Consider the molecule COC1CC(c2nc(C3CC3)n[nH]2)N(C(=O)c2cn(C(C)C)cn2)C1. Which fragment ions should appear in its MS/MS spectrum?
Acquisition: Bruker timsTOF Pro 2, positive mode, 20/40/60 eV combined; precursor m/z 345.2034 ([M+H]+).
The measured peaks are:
Small peaks, up to 5%: 68.0133	111.0922	136.0873	236.1399	313.1780
Mid-size peaks, 5 to 30%: 160.0877	210.1245
Big peaks, over 30%: 95.0247	137.0718	345.2041
